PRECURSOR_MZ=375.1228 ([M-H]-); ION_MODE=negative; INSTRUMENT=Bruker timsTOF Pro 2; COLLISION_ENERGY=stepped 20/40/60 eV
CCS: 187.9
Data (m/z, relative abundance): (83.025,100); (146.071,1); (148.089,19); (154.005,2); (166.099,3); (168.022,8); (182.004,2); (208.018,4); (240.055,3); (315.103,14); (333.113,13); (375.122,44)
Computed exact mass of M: 376.1302. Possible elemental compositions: C18H21ClN4O3 (-0.4 ppm), C16H22F6OS (+1.4 ppm), C12H22F2N2O9 (+2.0 ppm), C13H23F3N2O5S (+5.6 ppm); 126 CHNOPSFCl formulas within 10 ppm. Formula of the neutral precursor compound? C18H21ClN4O3. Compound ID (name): 2-(6-chloro-3,4-dihydro-2H-1,4-benzoxazin-4-yl)-N-[1-(5-methyl-1,2,4-oxadiazol-3-yl)cyclopentyl]acetamide. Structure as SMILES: Cc1nc(C2(NC(=O)CN3CCOc4ccc(Cl)cc43)CCCC2)no1.
